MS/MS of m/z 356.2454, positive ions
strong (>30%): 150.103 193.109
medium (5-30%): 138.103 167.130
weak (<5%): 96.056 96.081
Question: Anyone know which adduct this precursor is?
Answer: [M+H]+
Question: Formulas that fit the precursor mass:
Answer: C20H29N5O (+2.6 ppm), C19H34ClN3O (-2.6 ppm), C20H37NS2 (+3.9 ppm), C16H35ClFN3O2 (-5.8 ppm), C17H33N5OS (-6.9 ppm); 17 CHNOPSFCl formulas within 10 ppm
Question: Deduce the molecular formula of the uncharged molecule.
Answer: C20H29N5O
Question: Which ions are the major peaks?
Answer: 193.109 C9H13N4O+, 167.130 C8H15N4+, 150.103 C8H12N3+
Question: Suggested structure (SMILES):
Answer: CC(C)c1ccc(CCNC(=O)NCc2nnc3n2CCCCC3)cc1
Question: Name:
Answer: 1-{2-[4-(propan-2-yl)phenyl]ethyl}-3-({5H,6H,7H,8H,9H-[1,2,4]triazolo[4,3-a]azepin-3-yl}methyl)urea
Question: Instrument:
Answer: Bruker timsTOF Pro 2
Question: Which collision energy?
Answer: 40 eV
Question: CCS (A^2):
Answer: 186.7
